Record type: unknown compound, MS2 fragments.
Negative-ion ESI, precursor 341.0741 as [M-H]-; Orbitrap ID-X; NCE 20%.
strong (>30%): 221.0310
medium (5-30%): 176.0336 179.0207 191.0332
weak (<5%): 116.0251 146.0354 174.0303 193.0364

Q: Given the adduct [M-H]-, what is the neutral mass? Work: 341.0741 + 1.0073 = 342.0814 Da.
51 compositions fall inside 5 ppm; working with C12H14N4O8 (+0.6 ppm; RDBE 8).
Which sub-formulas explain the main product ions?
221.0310 C8H5N4O4-, loss of C4H8O4
191.0332 C8H5N3O3-, loss of C4H8NO5
179.0207 C6H3N4O3-, loss of C6H10O5
176.0336 C7H4N4O2-, loss of C5H9O6
Chemical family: Benzoxadiazoles
The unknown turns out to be 2-NBDG; its formula is C12H14N4O8 and its SMILES is O=CC(Nc1ccc([N+](=O)[O-])c2nonc12)C(O)C(O)C(O)CO.
